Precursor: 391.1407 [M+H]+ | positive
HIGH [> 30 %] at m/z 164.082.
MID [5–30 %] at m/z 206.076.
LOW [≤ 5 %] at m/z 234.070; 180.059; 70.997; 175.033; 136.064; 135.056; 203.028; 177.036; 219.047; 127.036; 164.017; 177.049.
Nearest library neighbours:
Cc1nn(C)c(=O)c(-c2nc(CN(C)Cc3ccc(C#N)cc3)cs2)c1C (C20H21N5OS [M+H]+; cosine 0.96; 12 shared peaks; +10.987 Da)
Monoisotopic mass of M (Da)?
390.1326
Candidate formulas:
C19H20F2N4OS (+2.1 ppm), C10H20F2N6O8 (+6.0 ppm), C12H17F3N10S (+6.1 ppm); 143 CHNOPSFCl formulas within 10 ppm
Neutral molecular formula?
C19H20F2N4OS
Elucidated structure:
Cc1nn(C)c(=O)c(-c2nc(CN(C)Cc3c(F)cccc3F)cs2)c1C
MS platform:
Bruker timsTOF Pro 2
Energy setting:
60 eV
Collision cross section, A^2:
186.6
